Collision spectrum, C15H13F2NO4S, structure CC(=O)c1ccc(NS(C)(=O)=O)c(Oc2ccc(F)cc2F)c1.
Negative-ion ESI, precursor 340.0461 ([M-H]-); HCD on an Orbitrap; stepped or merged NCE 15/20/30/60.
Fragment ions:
63.962[0.199] <O2S->
78.986[0.247] <CH3O2S->
194.061[0.132]
199.043[0.260]
200.051[0.070] <C12H7FNO->
212.071[0.036]
213.059[0.035] <C13H8FNO->
240.066[0.028]
241.054[0.179] <C14H8FNO2->
242.061[1.000] <C14H9FNO2->
320.038[0.210] <C15H11FNO4S->
340.044[0.089] <C15H12F2NO4S->
